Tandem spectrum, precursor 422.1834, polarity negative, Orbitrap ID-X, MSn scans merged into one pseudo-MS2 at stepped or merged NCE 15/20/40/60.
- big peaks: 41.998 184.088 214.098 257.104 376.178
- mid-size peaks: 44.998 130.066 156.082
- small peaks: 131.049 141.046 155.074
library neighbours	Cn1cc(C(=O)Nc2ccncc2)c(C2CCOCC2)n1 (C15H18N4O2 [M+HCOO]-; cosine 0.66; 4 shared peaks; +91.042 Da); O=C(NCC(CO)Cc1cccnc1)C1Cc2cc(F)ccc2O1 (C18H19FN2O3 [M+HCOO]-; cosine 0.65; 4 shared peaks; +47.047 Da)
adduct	[M+HCOO]-
formula	C21H23N5O2
fragments	376.178 C21H22N5O2-, 257.104 C13H13N4O2-, 214.098 C12H12N3O-, 184.088 C11H10N3-, 41.998 CNO-
smiles	Cc1cnccc1CCNC(=O)Nc1cccc(-c2n[nH]c3c2COCC3)c1
